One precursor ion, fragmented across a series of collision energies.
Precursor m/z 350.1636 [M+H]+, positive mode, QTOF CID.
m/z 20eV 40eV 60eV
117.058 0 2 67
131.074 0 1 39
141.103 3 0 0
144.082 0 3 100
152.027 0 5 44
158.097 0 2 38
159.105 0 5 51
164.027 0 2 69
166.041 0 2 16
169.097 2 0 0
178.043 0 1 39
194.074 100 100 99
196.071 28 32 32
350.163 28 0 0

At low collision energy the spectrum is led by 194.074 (C11H13ClN+); at high energy, 144.082 (C10H10N+) takes over.
FORMULA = C18H24ClN3O2
SMILES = CC1(C)CN(CC(=O)NC2CCCCNC2=O)c2cccc(Cl)c21
